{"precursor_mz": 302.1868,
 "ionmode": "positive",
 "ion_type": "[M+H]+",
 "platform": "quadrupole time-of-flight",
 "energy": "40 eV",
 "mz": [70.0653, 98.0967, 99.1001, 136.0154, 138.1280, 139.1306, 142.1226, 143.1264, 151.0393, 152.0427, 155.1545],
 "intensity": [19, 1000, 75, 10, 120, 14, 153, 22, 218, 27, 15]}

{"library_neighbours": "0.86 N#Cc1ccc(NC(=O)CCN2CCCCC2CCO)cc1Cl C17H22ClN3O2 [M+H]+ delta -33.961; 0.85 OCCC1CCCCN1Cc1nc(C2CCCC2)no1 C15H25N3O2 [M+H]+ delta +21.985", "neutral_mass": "301.1790", "formula": "C17H23N3O2", "fragments": "151.0393 C6H5N3O2+, 142.1226 C8H16NO+, 98.0967 C6H12N+", "smiles": "OCCC1CCCCN1Cc1nnc(Cc2ccccc2)o1", "name": "2-{1-[(5-benzyl-1,3,4-oxadiazol-2-yl)methyl]piperidin-2-yl}ethan-1-ol"}
